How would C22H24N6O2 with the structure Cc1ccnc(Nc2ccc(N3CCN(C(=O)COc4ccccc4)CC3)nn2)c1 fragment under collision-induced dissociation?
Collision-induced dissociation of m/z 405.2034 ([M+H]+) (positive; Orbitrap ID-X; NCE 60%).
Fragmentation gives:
# w, up to 5%
108.068,187.098,199.098,269.151,271.167,283.167
# m, 5 to 30%
110.060,170.071,185.082,226.109,228.124
# s, over 30%
214.109
